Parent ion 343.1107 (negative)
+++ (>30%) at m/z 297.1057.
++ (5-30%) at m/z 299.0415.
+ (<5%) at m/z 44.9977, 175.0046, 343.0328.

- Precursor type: [M+HCOO]-
- Possible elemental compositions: C14H16F2N2O3 (-1.3 ppm), C9H16F6N2O2 (+3.0 ppm), C14H19ClF4 (+4.5 ppm); 21 CHNOPSFCl formulas within 5 ppm
- Formula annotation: C14H16F2N2O3
- Identify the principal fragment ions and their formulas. 297.1057 C14H15F2N2O3-
- Name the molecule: 2,6-difluoro-3-hydroxy-N-[1-(2-oxopyrrolidin-1-yl)propan-2-yl]benzamide
- Identify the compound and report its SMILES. CC(CN1CCCC1=O)NC(=O)c1c(F)ccc(O)c1F
- Which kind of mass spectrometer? Orbitrap ID-X
- CE: NCE 15
